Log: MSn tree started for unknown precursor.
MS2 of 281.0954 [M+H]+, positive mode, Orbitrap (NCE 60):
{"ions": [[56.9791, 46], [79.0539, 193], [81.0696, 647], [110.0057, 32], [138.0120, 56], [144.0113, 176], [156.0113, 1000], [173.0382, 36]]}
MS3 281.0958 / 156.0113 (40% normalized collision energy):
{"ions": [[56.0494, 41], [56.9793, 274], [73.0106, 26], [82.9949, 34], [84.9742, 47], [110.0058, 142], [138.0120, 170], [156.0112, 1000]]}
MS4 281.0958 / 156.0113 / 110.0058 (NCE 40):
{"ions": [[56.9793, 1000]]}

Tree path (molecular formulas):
C13H17N2O3S+, minus C7H11NO gives C6H6NO2S+, minus CH2O2 gives C5H4NS+
1. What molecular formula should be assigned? C13H16N2O3S
2. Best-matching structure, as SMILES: O=C(O)c1csc(CCNC(=O)C2CC=CCC2)n1
